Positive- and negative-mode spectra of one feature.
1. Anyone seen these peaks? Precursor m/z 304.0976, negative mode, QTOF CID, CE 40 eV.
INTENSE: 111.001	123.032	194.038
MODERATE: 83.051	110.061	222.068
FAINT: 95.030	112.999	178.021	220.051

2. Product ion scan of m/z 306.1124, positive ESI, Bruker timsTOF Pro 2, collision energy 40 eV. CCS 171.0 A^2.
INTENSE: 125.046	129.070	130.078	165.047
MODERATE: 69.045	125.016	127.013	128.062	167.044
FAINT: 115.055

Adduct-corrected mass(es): 305.1049 from 304.0976 as [M-H]-; 305.1051 from 306.1124 as [M+H]+.
{"formula": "C14H16ClN5O", "fragments": "from the [M+H]+ precursor, 165.047 C10H10Cl+, 130.078 C10H10+, 129.070 C10H9+, 125.046 C4H5N4O+, 125.016 C7H6Cl+", "smiles": "O=C(CCc1nn[nH]n1)N1CCCC1c1ccc(Cl)cc1"}
